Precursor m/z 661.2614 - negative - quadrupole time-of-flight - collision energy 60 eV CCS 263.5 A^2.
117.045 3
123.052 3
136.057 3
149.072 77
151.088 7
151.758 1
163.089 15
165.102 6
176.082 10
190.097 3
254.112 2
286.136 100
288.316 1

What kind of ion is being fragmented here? [2M-H]-
Which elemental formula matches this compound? C17H18FN3O3
Write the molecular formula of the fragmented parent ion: C34H35F2N6O6-
Q: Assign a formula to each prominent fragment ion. 286.136 C16H17FN3O-; 190.097 C10H12N3O-; 176.082 C9H10N3O-; 165.102 C9H13N2O-; 151.088 C8H11N2O-; 149.072 C8H9N2O-; 136.057 C8H7FN-
Degree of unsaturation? 10
Output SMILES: COCc1ncc2c(n1)CCN(C(C(=O)O)c1ccc(F)cc1)C2
